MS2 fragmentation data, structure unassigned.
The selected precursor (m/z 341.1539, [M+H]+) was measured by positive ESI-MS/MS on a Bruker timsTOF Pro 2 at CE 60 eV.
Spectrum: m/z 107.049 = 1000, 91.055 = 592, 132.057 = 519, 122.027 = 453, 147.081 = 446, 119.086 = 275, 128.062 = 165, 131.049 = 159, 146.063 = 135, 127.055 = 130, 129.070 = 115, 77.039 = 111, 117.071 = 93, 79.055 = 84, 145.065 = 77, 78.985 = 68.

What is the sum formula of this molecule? C16H24N2O4S. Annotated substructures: amide; sulfonamide; benzene ring; pyrrolidine. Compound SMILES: CCOc1ccc(C2CCCN2C(=O)CN(C)S(C)(=O)=O)cc1.
